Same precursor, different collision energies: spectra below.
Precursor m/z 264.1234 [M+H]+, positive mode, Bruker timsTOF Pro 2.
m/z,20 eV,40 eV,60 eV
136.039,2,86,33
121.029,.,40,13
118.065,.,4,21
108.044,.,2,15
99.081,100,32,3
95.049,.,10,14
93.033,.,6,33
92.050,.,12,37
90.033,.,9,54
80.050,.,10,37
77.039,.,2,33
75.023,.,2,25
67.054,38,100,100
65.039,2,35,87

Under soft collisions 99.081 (C6H11O+) leads; under hard collisions 67.054 (C5H7+) leads.
FORMULA: C14H17NO4
SMILES: COCC1(C(=O)Nc2cccc(C(=O)O)c2)CCC1
